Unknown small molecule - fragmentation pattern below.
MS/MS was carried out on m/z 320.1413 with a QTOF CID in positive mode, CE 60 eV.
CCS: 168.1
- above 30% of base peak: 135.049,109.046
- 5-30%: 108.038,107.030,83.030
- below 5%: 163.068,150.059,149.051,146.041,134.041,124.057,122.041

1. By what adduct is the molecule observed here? [M+H]+
2. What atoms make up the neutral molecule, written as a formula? C16H18FN3O3
3. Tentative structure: O=C(Cn1c(Cc2ccc(F)cc2)noc1=O)NCC1CCC1
